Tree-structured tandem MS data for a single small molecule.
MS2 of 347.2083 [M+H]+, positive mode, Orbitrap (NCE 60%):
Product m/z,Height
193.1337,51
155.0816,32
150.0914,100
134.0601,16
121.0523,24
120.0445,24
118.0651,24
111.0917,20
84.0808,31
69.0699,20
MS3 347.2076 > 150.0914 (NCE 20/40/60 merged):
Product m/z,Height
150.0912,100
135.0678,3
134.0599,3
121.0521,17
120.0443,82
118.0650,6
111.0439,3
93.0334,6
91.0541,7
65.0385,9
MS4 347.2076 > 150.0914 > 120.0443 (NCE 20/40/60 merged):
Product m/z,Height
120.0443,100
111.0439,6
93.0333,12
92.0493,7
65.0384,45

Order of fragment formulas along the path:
C18H27N4O3+ -(C9H15N3O2)-> C9H12NO+ -(C2H6)-> C7H6NO+
1. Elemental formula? C18H26N4O3
2. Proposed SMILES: COc1ccccc1N1CCN(C(=O)NC2CCCCNC2=O)CC1
